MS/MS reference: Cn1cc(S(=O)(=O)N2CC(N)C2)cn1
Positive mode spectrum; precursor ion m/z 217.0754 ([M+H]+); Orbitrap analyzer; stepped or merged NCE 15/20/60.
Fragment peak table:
# Big peaks, over 30%
145.006	200.049
# Mid-size peaks, 5 to 30%
42.034	56.049	83.060	97.039	109.051	217.075
# Small peaks, up to 5%
54.034	135.022	136.087	174.033
